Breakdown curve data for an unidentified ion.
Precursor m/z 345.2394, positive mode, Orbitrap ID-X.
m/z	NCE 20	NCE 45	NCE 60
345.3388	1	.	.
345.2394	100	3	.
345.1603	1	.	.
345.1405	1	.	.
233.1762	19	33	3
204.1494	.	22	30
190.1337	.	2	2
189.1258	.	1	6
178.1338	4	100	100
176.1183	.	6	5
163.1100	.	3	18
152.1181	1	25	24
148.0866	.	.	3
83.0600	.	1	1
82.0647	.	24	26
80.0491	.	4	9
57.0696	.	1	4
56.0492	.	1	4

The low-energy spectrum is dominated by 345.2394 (C18H29N6O+), the high-energy spectrum by 178.1338 (C10H16N3+).
1. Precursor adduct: [M+H]+
2. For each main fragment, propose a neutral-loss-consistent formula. 233.1762 C13H21N4+, 204.1494 C12H18N3+, 178.1338 C10H16N3+, 163.1100 C9H13N3+, 152.1181 C8H14N3+, 82.0647 C5H8N+
3. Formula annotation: C18H28N6O
4. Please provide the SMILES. c1cc(C(C)(C)C)nnc1N1CCN(Cc2nc(C(C)C)no2)CC1
